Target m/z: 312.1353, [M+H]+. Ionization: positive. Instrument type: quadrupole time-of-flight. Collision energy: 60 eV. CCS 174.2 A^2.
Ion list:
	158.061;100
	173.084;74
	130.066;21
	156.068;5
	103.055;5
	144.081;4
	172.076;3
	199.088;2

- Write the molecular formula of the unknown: C17H17N3O3
- Which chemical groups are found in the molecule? amide, methoxy, benzene ring, pyridine
- Putative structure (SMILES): C(=O)(NCc1cc(C)on1)c1cc(C)nc2ccc(OC)cc12
- So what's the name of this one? 6-methoxy-2-methyl-N-[(5-methyl-1,2-oxazol-3-yl)methyl]quinoline-4-carboxamide
